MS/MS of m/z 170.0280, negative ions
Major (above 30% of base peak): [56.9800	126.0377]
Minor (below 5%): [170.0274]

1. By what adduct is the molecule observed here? [M-H]-
2. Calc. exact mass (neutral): 171.0354
3. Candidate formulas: C7H9NO2S (-0.7 ppm), C5H3F2N5 (-2.2 ppm)
4. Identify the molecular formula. C7H9NO2S
5. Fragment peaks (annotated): 126.0377 C6H8NS-
6. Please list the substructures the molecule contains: carboxylic acid; thiazole
7. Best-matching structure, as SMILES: CC(C)c1ncc(C(=O)O)s1
8. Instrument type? Orbitrap ID-X
9. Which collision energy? stepped or merged NCE 15/20/60
